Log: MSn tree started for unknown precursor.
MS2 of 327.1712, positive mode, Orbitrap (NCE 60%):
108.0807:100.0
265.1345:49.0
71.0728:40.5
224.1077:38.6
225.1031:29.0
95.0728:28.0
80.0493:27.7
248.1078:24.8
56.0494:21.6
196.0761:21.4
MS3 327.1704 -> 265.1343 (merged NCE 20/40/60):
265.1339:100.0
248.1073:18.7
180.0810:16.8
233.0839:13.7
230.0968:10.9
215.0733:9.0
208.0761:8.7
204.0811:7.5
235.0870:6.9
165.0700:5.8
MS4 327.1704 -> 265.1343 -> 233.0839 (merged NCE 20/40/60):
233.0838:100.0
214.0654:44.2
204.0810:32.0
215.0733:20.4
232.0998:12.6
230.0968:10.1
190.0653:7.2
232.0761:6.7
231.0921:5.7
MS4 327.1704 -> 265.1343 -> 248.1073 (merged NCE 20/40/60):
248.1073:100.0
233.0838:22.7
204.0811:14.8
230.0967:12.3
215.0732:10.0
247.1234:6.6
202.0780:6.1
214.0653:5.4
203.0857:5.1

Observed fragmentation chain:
C19H23N2O3+ -(C2H6O2)-> C17H17N2O+ -(CH6N)-> C16H11NO+
C19H23N2O3+ -(C2H6O2)-> C17H17N2O+ -(H3N)-> C17H14NO+
adduct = [M+H]+
formula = C19H22N2O3
smiles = CCC1=NC2CC3(C(=O)N(OC)c4ccccc43)C3CC1C2CO3
name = Humantenmine
